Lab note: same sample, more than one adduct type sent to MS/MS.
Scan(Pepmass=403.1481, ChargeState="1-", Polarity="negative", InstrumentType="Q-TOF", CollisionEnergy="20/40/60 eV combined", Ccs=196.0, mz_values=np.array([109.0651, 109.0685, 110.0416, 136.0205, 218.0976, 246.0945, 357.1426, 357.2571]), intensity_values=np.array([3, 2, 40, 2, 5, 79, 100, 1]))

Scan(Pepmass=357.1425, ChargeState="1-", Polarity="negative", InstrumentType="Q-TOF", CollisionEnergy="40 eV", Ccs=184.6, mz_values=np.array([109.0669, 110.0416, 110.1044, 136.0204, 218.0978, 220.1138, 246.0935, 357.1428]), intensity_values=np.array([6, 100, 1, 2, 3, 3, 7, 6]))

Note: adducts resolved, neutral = 358.1499 from 403.1481 as [M+HCOO]-; 358.1498 from 357.1425 as [M-H]-.
Formula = C20H20F2N2O2
Fragments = from the [M+HCOO]- precursor, 357.1426 C20H19F2N2O2-, 110.0416 C6H5FN-
Smiles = O=C(Nc1ccc(F)cc1)C1CCC(C(=O)Nc2ccc(F)cc2)CC1
